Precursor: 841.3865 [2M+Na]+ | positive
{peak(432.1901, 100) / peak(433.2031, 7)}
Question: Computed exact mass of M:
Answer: 409.2002
Question: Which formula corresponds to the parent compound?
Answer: C23H27N3O4
Question: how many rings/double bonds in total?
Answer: 12
Question: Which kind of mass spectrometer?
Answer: Bruker timsTOF Pro 2
Question: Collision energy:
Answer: 60 eV
Question: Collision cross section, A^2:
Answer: 291.6
